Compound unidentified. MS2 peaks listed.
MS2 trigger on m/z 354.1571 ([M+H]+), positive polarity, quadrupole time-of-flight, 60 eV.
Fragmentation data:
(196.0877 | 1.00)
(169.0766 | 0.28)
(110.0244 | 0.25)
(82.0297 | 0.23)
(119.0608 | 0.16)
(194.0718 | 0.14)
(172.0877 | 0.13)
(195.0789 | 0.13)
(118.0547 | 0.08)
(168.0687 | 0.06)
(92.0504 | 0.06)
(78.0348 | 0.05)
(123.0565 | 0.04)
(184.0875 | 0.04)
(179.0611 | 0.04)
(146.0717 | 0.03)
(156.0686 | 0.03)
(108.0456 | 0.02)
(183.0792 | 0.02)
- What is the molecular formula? C18H19N5O3
- Annotated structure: COC1CC(c2nc(-c3cccnc3)c[nH]2)N(C(=O)c2ocnc2C)C1
